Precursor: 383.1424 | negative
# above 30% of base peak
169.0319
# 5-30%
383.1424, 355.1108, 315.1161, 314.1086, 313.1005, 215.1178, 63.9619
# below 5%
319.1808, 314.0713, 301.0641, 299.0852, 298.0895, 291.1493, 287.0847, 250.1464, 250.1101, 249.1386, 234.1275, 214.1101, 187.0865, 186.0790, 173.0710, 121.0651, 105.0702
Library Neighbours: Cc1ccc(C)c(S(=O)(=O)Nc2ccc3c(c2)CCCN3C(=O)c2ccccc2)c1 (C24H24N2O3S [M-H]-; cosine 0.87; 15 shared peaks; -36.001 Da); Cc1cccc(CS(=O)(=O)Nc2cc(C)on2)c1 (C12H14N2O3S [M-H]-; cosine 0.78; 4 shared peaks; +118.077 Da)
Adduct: [M-H]-
Candidate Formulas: C21H24N2O3S (-2.8 ppm), C18H25ClF4O2 (+4.6 ppm), C18H34Cl2S2 (+4.6 ppm); 59 CHNOPSFCl formulas within 5 ppm
Formula: C21H24N2O3S
Neutral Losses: C2H4 (ethylene) to 355.1108
Smiles: Cc1ccc(S(=O)(=O)Nc2ccc3c(c2)CCCN3C(=O)C2CC2)cc1C
Instrument: Orbitrap ID-X
Collision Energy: 60% (normalized)
